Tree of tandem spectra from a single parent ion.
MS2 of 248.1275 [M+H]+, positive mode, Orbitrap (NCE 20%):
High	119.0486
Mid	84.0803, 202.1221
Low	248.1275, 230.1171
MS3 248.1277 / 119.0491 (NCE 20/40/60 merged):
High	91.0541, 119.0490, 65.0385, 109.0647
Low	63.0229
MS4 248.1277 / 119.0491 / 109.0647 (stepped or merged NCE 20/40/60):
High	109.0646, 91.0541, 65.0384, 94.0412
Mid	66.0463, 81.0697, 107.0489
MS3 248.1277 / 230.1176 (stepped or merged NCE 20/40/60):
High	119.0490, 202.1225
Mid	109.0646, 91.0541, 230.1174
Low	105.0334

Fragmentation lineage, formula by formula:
C14H18NO3+, minus C6H11NO2 gives C8H7O+
C14H18NO3+, minus H2O gives C14H16NO2+
Question: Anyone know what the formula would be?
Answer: C14H17NO3
Question: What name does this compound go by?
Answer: 1-(3-METHYLBENZOYL)PIPERIDINE-2-CARBOXYLIC ACID
Question: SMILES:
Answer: Cc1cccc(C(=O)N2CCCCC2C(=O)O)c1
